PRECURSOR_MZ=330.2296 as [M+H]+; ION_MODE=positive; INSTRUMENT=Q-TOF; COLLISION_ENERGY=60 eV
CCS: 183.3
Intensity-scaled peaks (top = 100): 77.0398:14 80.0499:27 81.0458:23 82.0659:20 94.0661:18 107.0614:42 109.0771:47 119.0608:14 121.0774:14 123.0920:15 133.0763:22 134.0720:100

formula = C18H27N5O
smiles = CCn1cc(C2OCCCC2CNc2cn(C)nc2C2CC2)cn1
